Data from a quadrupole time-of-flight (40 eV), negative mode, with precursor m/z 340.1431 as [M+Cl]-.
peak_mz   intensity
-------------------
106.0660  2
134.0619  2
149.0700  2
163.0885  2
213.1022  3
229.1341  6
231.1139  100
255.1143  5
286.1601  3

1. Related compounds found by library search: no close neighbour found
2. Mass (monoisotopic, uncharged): 305.1739
3. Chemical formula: C16H23N3O3
4. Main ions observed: 255.1143 C15H15N2O2-; 231.1139 C13H15N2O2-; 229.1341 C14H17N2O-
5. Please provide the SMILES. CNC(=O)CC1(O)CCCN(C(=O)c2[nH]ccc2C2CC2)C1
